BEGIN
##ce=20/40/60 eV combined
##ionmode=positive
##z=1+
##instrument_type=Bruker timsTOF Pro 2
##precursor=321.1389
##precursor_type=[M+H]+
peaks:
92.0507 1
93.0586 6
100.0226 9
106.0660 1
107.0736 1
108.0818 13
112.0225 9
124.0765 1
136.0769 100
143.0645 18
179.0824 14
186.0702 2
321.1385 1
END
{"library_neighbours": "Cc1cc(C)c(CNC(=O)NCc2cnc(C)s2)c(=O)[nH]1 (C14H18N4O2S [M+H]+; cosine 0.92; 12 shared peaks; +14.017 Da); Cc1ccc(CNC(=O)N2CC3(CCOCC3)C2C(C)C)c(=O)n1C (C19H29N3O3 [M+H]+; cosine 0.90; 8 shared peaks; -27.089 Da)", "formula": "C15H20N4O2S", "fragments": "179.0824 C9H11N2O2+, 143.0645 C6H11N2S+, 136.0769 C8H10NO+, 112.0225 C5H6NS+, 108.0818 C7H10N+, 100.0226 C4H6NS+, 93.0586 C6H7N+", "smiles": "Cc1cc(C)c(CNC(=O)N(C)Cc2cnc(C)s2)c(=O)[nH]1", "name": "1-[(4,6-dimethyl-2-oxo-1,2-dihydropyridin-3-yl)methyl]-3-methyl-3-[(2-methyl-1,3-thiazol-5-yl)methyl]urea"}
